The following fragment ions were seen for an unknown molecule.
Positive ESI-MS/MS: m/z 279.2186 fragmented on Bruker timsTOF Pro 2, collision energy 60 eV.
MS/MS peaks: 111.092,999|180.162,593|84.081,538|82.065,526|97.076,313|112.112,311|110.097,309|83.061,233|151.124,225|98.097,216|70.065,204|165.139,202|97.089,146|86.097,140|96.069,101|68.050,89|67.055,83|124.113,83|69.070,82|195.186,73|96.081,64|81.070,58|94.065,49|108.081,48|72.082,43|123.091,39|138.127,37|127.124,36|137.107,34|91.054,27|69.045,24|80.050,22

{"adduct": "[M+H]+", "neutral_mass": "278.2107", "precursor_ion": "C15H27N4O+", "fragments": "180.162 C11H20N2+; 111.092 C6H11N2+; 97.076 C5H9N2+; 84.081 C5H10N+; 82.065 C5H8N+", "formula": "C15H26N4O", "rdbe": "5", "groups": "tertiary amine; piperazine", "smiles": "Cc1nnc(C(C)N2CCN(C3CCCC3)C(C)C2)o1"}
